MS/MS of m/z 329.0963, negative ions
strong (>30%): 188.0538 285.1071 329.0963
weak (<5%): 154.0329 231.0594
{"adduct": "[M-H]-", "formula": "C17H18N2O3S", "precursor_ion": "C17H17N2O3S-", "smiles": "O=C(O)C1CCN(C(=O)c2csc(CCc3ccccc3)n2)C1", "name": "1-[2-(2-phenylethyl)-1,3-thiazole-4-carbonyl]pyrrolidine-3-carboxylic acid", "instrument": "Bruker timsTOF Pro 2", "collision_energy": "20/40/60 eV combined", "ccs": "190.6"}
